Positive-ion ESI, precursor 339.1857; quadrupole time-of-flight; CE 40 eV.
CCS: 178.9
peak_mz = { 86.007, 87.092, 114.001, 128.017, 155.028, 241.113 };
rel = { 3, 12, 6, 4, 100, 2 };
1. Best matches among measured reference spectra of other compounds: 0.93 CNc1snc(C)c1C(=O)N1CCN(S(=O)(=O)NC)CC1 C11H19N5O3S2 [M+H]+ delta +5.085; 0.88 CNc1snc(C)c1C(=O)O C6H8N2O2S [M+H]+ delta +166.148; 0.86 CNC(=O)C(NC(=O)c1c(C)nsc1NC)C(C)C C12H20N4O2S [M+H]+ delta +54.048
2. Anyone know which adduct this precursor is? [M+H]+
3. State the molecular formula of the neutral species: C16H26N4O2S
4. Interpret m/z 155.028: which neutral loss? C10H20N2O
5. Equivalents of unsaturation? 6
6. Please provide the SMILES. CNc1snc(C)c1C(=O)N1CCN(C(=O)CC(C)(C)C)CC1
7. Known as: 3,3-dimethyl-1-{4-[3-methyl-5-(methylamino)-1,2-thiazole-4-carbonyl]piperazin-1-yl}butan-1-one
